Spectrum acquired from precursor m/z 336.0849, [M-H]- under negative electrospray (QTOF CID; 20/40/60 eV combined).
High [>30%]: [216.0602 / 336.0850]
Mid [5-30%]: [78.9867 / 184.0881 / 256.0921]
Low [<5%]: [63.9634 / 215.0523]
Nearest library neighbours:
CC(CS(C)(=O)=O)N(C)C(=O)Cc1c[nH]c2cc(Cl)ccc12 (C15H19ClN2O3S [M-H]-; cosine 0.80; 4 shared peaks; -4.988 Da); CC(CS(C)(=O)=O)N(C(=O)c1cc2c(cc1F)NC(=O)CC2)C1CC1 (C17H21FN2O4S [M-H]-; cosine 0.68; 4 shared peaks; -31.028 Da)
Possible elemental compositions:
C15H19N3O2S2 (+0.9 ppm), C12H20NO8P (-1.4 ppm), C9H21FNO9P (-4.8 ppm), C17H17F2NO2S (-7.8 ppm); 83 CHNOPSFCl formulas within 10 ppm
Write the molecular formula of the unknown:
C15H19N3O2S2
Exercise: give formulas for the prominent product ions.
256.0921 C14H14N3S-, 216.0602 C11H10N3S-, 184.0881 C11H10N3-, 78.9867 CH3O2S-, 63.9634 O2S-
In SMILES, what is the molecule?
CS(=O)(=O)CCCSc1n[nH]c(-c2ccc3c(c2)CCC3)n1
